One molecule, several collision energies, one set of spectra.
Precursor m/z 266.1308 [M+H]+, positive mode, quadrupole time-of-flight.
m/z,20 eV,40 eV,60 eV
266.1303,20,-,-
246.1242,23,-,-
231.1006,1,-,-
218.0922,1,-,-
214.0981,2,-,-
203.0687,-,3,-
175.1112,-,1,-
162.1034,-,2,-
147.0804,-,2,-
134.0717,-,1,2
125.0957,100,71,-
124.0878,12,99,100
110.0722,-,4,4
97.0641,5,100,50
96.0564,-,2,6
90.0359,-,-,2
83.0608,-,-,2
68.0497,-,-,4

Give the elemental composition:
C13H16FN3O2
Top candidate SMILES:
CCn1c(C)nnc1COc1c(F)cccc1OC
What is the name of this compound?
4-ethyl-3-[(2-fluoro-6-methoxyphenoxy)methyl]-5-methyl-4H-1,2,4-triazole
